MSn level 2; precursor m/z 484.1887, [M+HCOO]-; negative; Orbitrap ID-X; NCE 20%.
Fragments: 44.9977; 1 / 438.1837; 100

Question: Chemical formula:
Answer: C24H26FN3O4
Question: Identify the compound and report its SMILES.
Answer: C1N(C(=O)Nc2ccc(F)c(C(N)=O)c2)C(C)c2cc3c(cc2C12CCCC2)OCCO3
